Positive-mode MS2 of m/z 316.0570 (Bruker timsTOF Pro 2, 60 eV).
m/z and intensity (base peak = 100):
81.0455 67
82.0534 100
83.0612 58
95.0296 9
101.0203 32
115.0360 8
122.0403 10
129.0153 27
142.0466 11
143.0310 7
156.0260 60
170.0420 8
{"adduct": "[M+H]+", "formula": "C12H11F2N3O3S", "name": "6,7-difluoro-4-[(5-methyl-1H-pyrazol-4-yl)sulfonyl]-3,4-dihydro-2H-1,4-benzoxazine", "smiles": "Cc1[nH]ncc1S(=O)(=O)N1CCOc2cc(F)c(F)cc21"}
